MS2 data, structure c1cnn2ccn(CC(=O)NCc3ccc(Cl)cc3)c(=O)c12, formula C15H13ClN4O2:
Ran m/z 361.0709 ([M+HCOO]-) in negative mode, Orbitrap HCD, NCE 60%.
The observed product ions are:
strong (>30%): 134.0353
medium (5-30%): 148.0509 44.9977 67.0296 108.0323 105.0327 [C5H3N3-] 64.0187
weak (<5%): 106.0405 [C5H4N3-] 121.0401
